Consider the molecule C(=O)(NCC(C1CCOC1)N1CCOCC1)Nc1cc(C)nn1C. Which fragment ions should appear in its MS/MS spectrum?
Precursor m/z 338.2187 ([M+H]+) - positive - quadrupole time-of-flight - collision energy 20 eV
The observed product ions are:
Dominant (>30%) at m/z 112.087 [C5H10N3+], 227.140 [C11H19N2O3+], 338.219 [C16H28N5O3+].
Intermediate (5-30%) at m/z 138.067 [C6H8N3O+], 184.134 [C10H18NO2+], 201.161 [C10H21N2O2+], 251.151 [C12H19N4O2+].
Minor (<5%) at m/z 100.076 [C5H10NO+].
CCS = 183.7
